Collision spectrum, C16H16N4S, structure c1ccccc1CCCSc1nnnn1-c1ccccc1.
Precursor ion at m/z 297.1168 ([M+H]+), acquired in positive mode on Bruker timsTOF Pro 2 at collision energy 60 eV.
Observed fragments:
mass=91.0544, height=100
mass=123.0267, height=16
mass=77.0387, height=12
mass=118.0531, height=9
mass=93.0577, height=8
mass=65.0387, height=7
mass=117.0703, height=6
mass=115.0546, height=6
mass=134.0193, height=4
mass=79.0543, height=4
mass=109.0108, height=4
mass=92.0490, height=3
